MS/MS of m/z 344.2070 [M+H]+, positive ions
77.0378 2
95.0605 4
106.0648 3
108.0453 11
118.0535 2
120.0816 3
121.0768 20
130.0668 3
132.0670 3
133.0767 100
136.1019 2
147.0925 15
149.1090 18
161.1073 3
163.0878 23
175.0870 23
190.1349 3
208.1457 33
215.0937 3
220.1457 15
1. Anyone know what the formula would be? C18H25N5O2
2. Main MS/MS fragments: 208.1457 C11H18N3O+, 163.0878 C9H11N2O+, 133.0767 C8H9N2+
3. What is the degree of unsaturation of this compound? 9
4. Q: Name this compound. N-{[(2S,3R)-1-ethyl-2-(1-methyl-1H-pyrazol-4-yl)-6-oxopiperidin-3-yl]methyl}-3-methyl-1H-pyrrole-2-carboxamide
5. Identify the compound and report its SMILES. CCN1C(=O)CCC(CNC(=O)c2[nH]ccc2C)C1c1cnn(C)c1
6. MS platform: Bruker timsTOF Pro 2
7. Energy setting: 40 eV
8. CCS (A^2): 267.8
